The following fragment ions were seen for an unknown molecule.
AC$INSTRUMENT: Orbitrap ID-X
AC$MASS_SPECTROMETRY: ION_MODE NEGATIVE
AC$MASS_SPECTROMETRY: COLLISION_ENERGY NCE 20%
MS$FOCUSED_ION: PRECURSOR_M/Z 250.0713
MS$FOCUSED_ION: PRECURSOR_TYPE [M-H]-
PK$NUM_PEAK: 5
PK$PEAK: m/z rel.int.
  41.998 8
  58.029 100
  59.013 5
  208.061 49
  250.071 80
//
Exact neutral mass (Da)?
251.0794
Proposed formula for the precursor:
C12H12NO5-
Formula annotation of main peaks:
208.061 C10H10NO4-; 59.013 C2H3O2-; 58.029 C2H4NO-; 41.998 CNO-
Looking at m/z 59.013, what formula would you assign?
C2H3O2-
Neutral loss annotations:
C2H2O (ketene) to 208.061
Substructure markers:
59.013 = acetate or sugar cross-ring ion; 41.998 = cyanate
What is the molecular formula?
C12H13NO5
Unsaturation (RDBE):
7
Which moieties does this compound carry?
carboxylic acid, amide, benzene ring
What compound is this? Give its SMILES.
CC(=O)NC(CC(=O)O)c1ccc2c(c1)OCO2
